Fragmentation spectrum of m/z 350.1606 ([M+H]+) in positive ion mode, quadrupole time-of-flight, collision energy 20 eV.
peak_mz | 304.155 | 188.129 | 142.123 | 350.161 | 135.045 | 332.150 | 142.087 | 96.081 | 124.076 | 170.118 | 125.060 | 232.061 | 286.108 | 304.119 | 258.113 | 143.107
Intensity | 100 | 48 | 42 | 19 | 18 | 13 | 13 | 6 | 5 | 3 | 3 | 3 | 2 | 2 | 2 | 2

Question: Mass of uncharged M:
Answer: 349.1525
Question: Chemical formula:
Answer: C18H23NO6
Question: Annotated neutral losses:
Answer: CH2O2 (formic acid (or H2O + CO)) to 304.155
Question: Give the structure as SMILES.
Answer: CCOC1CC(NC(=O)Cc2ccc3c(c2)OCO3)(C(=O)O)C1(C)C
